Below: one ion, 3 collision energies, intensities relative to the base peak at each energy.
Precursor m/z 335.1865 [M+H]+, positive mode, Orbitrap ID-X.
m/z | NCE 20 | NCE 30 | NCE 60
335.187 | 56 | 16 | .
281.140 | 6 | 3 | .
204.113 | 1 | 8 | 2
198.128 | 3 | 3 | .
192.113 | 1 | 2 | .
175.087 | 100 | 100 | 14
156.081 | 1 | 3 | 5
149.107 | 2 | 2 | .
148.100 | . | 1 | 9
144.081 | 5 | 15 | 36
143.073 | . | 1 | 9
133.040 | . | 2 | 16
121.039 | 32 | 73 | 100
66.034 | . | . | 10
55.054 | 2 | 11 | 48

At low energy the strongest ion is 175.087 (C10H11N2O+), but at high energy 121.039 (C6H5N2O+) outgrows it.
Question: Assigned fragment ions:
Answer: 175.087 C10H11N2O+; 144.081 C10H10N+; 133.040 C7H5N2O+; 121.039 C6H5N2O+; 55.054 C4H7+
Question: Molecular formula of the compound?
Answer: C20H22N4O
Question: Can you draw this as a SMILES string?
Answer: c1nc(NCC2CC2)ccc1C(=O)NCCc1c[nH]c2ccccc12
